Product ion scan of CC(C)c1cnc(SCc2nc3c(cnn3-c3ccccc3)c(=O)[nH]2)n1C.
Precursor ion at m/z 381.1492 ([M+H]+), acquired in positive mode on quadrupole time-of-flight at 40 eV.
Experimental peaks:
125.108 7
127.033 9
128.041 39
141.049 29
155.064 14
156.072 100
198.067 11
225.078 3
226.085 6
257.050 5
381.150 8
